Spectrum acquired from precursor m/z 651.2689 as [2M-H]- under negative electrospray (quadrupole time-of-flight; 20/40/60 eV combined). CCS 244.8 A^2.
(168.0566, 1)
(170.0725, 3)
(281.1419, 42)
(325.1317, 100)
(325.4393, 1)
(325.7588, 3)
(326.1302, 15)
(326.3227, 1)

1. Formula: C17H18N4O3
2. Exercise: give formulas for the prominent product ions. 325.1317 C17H17N4O3-; 281.1419 C16H17N4O-
3. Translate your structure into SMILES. O=C(O)C1CCCN(C(=O)c2cccc(Nc3cnccn3)c2)C1
